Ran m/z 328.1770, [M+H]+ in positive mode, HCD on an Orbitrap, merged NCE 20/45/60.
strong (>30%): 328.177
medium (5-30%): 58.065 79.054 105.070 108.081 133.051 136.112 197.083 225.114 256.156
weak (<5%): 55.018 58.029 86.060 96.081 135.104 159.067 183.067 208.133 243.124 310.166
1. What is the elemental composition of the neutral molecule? C17H21N5O2
2. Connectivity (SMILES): CC1OC2(CC3CCC(C2)N3c2nccnc2C#N)CN(C)C1=O
